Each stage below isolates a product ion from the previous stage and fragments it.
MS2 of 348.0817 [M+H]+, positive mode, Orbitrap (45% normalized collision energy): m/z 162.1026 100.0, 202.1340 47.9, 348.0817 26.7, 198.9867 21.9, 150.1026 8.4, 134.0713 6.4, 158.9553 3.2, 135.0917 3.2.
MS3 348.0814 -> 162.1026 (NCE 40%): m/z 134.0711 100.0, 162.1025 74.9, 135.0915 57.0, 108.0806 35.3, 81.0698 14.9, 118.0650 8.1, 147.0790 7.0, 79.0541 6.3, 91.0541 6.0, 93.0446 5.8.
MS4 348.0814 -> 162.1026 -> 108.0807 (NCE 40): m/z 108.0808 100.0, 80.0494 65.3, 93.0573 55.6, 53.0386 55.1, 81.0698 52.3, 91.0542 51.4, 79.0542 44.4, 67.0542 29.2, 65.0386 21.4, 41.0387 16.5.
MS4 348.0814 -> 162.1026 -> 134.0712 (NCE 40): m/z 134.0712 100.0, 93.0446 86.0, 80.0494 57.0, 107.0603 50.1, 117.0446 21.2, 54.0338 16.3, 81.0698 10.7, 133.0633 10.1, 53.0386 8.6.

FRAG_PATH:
C15H19BrN5+ -(C6H7BrN2)-> C9H12N3+ -(C2H2N2)-> C7H10N+
C15H19BrN5+ -(C6H7BrN2)-> C9H12N3+ -(C2H4)-> C7H8N3+
{"formula": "C15H18BrN5", "smiles": "Brc1cnn(CC2CN(c3ncnc4c3CCCC4)C2)c1"}
